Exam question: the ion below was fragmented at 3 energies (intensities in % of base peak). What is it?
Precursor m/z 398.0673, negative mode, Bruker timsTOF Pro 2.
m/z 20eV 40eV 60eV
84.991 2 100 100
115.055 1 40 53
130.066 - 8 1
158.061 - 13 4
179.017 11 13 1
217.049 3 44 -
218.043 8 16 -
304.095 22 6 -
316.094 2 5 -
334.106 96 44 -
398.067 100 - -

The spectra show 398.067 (C18H15F3NO4S-) as the strongest signal at low energy, with 84.991 (CF3O-) taking its place at high energy.
Adduct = [M-H]-
Fragments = 334.106 C18H15F3NO2-, 304.095 C17H13F3NO-, 218.043 C9H7F3NO2-, 217.049 C10H8F3O2-, 179.017 C9H7O2S-, 158.061 C10H8NO-, 115.055 C9H7-, 84.991 CF3O-
Formula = C18H16F3NO4S
Name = N-(2,2-dioxo-3,4-dihydro-1H-2lambda6-benzothiopyran-4-yl)-3-methyl-4-(trifluoromethoxy)benzamide
Smiles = Cc1cc(C(=O)NC2CS(=O)(=O)Cc3ccccc32)ccc1OC(F)(F)F
